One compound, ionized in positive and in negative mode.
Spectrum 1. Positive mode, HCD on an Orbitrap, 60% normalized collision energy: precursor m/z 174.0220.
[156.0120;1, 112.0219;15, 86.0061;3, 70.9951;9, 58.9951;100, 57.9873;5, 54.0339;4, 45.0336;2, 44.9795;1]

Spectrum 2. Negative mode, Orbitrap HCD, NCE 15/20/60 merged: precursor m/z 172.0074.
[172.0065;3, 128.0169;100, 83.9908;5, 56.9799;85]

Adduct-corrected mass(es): 173.0147 from 174.0220 as [M+H]+; 173.0147 from 172.0074 as [M-H]-.
FORMULA	C6H7NO3S
FRAGMENTS	from the [M-H]- precursor, 128.0169 C5H6NOS-; 83.9908 C3H2NS-
SMILES	CC(O)c1ncc(C(=O)O)s1
